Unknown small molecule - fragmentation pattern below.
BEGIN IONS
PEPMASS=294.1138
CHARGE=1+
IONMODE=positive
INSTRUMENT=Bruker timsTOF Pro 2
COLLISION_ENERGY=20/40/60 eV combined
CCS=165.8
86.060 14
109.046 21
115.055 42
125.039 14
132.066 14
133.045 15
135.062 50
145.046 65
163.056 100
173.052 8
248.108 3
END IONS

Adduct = [M+H]+
Neutral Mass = 293.1063
Diagnostic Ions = 109.046 = fluorobenzyl
Formula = C15H16FNO4
Smiles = O=C(O)C1COCCN1C(=O)C1CC1c1ccc(F)cc1
Name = 4-[2-(4-fluorophenyl)cyclopropanecarbonyl]morpholine-3-carboxylic acid
